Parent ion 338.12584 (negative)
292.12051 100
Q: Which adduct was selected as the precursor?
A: [M+HCOO]-
Q: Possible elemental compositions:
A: C16H15N5O (-0.1 ppm), C13H24FNOS2 (-2.4 ppm), C11H15F4N5 (+4.4 ppm); 11 CHNOPSFCl formulas within 5 ppm
Q: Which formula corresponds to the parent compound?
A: C16H15N5O
Q: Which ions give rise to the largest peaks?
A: 292.12051 C16H14N5O-
Q: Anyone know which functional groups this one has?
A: amide, pyridine, imidazole
Q: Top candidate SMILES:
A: Cc1nccn1-c1ccc(CNC(=O)c2cccnc2)cn1
Q: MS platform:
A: Orbitrap ID-X
Q: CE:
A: NCE 20%
